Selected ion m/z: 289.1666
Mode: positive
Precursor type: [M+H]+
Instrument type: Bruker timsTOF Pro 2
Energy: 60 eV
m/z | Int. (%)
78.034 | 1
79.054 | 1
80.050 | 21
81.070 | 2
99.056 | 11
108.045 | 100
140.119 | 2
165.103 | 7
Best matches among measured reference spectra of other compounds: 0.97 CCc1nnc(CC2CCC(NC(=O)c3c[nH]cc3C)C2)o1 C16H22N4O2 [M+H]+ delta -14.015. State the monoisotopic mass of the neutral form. 288.1586. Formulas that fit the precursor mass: C15H20N4O2 (+2.4 ppm), C13H25N2O3P (-3.3 ppm), C14H25ClN2O2 (-3.9 ppm), C10H20F4N4O (+6.9 ppm), C8H17FN10O (+7.8 ppm); 15 CHNOPSFCl formulas within 10 ppm. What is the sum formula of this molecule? C15H20N4O2. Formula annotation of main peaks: 108.045 C6H6NO+; 99.056 C4H7N2O+; 80.050 C5H6N+. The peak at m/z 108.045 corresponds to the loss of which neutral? C9H15N3O. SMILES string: Cc1nnc(CC2CCC(NC(=O)c3c[nH]cc3C)C2)o1.
